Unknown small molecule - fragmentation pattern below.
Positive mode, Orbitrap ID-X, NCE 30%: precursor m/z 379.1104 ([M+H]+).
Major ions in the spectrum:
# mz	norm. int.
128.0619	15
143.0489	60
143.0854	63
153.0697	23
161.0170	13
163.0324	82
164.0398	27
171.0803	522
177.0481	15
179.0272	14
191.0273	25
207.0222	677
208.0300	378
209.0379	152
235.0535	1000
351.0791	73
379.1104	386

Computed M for [M+H]+: 379.1104 - 1.0073 = 378.1031
Taking C21H18N2O3S from the 77 candidates at 5 ppm (-1.8 ppm error, RDBE 14).
So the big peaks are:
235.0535 C11H11N2O2S+, loss of C10H8O
209.0379 C9H9N2O2S+, loss of C12H10O
208.0300 C9H8N2O2S+, loss of C12H11O
207.0222 C9H7N2O2S+, loss of C12H12O
171.0803 C12H11O+, loss of C9H8N2O2S
Pretty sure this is c1(SCCOc2cccc3ccccc23)nc2ccccc2n1CC(=O)O - formula checks out as C21H18N2O3S.
